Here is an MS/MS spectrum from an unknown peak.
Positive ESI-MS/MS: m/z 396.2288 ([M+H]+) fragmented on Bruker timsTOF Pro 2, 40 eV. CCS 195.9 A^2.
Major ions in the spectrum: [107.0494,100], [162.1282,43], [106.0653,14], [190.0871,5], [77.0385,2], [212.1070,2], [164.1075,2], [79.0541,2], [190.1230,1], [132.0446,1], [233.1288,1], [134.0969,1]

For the [M+H]+ case the neutral comes to 396.2288 - 1.0073 = 395.2215 Da.
There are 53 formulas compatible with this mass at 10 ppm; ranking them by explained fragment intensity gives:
C16H29N9OS -0.1 ppm, 100%
C23H29N3O3 +1.6 ppm, 100%
C17H30N7O2P +4.2 ppm, 100%
C16H26FN9O2 +5.5 ppm, 100%
Parsimony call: C23H29N3O3 (+1.6 ppm, RDBE 11) beats C16H29N9OS, which covers the fragments equally but needs more heteroatom kinds.
Main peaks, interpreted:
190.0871 C11H12NO2+, loss of C12H18N2O
162.1282 C11H16N+, loss of C12H14N2O3
107.0494 C7H7O+, loss of C16H23N3O2
106.0653 C7H8N+, loss of C16H22N2O3
Observed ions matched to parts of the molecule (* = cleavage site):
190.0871 *C(=O)N(Cc1cccc(O)c1)C1CC1
107.0494 *Cc1cccc(O)c1
106.0653 *NC(*)c1ccccc1
Best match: CCN(CC)C(=O)C(NC(=O)N(Cc1cccc(O)c1)C1CC1)c1ccccc1 [C23H29N3O3]
